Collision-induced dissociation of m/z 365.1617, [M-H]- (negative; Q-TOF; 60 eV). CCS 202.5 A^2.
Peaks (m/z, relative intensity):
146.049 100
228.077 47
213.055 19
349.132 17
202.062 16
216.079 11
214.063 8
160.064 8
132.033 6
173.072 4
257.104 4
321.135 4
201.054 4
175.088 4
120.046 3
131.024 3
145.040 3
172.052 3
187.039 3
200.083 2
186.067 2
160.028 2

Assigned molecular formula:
C20H22N4O3
Structure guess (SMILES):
c12cc(C(=O)N3CCN(c4cccc(OC)c4)CC3)ccc1[nH]c(=O)n2C
